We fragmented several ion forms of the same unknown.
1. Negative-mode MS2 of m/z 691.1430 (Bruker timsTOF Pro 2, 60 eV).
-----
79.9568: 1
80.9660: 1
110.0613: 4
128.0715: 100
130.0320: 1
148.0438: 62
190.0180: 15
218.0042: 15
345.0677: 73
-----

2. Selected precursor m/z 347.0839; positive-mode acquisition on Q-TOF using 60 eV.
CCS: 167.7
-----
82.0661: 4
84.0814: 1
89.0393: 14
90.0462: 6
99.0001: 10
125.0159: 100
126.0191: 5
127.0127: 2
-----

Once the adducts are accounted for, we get 346.0751 from 691.1430 as [2M-H]-; 346.0766 from 347.0839 as [M+H]+.
1. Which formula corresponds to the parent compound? C14H19ClN2O4S
2. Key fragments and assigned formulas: from the [2M-H]- precursor, 218.0042 C8H9ClNO2S-; 190.0180 C6H8NO4S-; 148.0438 C5H10NO2S-; 128.0715 C6H10NO2-; 110.0613 C6H8NO-
3. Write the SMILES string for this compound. C1CC(C(=O)O)CCN1S(=O)(=O)N(C)Cc1cccc(Cl)c1
